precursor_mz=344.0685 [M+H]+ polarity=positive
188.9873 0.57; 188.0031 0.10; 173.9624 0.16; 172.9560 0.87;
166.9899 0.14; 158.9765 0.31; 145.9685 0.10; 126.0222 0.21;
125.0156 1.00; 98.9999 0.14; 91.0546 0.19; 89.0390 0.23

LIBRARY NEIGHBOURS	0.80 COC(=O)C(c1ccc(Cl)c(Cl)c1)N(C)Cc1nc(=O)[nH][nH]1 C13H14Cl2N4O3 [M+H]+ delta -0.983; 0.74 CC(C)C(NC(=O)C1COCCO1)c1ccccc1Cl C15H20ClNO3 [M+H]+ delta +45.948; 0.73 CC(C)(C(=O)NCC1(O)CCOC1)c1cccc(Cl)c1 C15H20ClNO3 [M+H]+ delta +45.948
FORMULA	C13H15Cl2N5O2
DIAGNOSTIC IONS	125.0156 = chlorobenzyl, 91.0546 = benzyl/tropylium
RDBE	8
SMILES	COC(=O)C(c1ccc(Cl)c(Cl)c1)N(C)Cc1nnn(C)n1
INSTRUMENT	Bruker timsTOF Pro 2
COLLISION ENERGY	60 eV
CCS	176.5
